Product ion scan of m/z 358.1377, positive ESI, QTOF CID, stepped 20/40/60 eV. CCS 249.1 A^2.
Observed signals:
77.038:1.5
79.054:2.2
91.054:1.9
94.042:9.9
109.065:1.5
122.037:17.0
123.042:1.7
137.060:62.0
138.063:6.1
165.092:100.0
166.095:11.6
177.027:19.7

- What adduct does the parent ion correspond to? [M+H]+
- What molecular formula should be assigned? C16H18F3N3O3
- Propose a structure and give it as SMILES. CCOc1cc(CNC(=O)c2cnn(CC(F)(F)F)c2)ccc1OC
